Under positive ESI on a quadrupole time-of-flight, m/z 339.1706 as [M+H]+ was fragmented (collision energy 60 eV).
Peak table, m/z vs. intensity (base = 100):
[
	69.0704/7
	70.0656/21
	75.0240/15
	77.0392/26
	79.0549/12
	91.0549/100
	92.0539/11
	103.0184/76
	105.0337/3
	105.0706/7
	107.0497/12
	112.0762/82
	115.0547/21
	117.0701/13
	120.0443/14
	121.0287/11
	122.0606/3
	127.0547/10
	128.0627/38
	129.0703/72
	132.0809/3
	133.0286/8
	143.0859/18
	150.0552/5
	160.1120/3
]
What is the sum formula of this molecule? C20H22N2O3. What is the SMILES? NC(=O)c1ccc(OCC(=O)N2CCCC2Cc2ccccc2)cc1.
